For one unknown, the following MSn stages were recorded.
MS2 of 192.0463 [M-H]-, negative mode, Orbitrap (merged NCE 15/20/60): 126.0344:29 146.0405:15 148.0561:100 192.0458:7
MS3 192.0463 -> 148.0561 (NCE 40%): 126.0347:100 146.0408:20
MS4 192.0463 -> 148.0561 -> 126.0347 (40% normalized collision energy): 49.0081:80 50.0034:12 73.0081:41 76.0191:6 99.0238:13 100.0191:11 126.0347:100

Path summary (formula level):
C10H7FNO2- -(CO2)-> C9H7FN- -(FH3)-> C9H4N-
Question: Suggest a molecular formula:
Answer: C10H8FNO2
Question: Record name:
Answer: 5-Fluoroindole-3-acetic acid
Question: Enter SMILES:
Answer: O=C(O)Cc1c[nH]c2ccc(F)cc12
